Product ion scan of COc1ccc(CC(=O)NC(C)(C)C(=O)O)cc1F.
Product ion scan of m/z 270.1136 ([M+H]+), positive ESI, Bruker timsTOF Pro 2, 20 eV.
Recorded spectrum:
104.0711	741
139.0560	999
224.1088	57
